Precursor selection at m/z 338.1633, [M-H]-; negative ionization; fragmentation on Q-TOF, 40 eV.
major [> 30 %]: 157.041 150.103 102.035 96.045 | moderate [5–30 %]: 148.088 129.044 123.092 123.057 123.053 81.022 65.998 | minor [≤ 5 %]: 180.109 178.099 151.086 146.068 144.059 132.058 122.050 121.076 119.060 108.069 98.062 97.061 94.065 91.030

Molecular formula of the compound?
C18H21N5O2
Determine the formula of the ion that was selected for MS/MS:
C18H20N5O2-
Annotated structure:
Cn1cc(C2(C)CN(C(=O)NCc3cccc(C#N)c3)CCO2)cn1
